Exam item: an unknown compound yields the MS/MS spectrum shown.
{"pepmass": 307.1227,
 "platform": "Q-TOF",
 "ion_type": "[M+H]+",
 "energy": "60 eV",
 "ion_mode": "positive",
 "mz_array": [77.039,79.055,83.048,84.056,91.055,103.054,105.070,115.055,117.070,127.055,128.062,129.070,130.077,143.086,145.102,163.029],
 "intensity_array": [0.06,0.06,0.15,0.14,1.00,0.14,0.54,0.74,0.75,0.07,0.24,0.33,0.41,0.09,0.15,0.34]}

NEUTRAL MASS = 306.1150
PRECURSOR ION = C14H19N4O2S+
FRAGMENTS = 163.029 C3H7N4O2S+; 130.077 C10H10+; 129.070 C10H9+; 128.062 C10H8+; 117.070 C9H9+; 115.055 C9H7+; 105.070 C8H9+; 91.055 C7H7+
DIAGNOSTIC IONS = 91.055 = benzyl/tropylium
FORMULA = C14H18N4O2S
RDBE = 8
GROUPS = sulfonamide, benzene ring
SMILES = Cn1nncc1S(=O)(=O)NCC1CCCc2ccccc21
NAME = 1-methyl-N-[(1,2,3,4-tetrahydronaphthalen-1-yl)methyl]-1H-1,2,3-triazole-5-sulfonamide
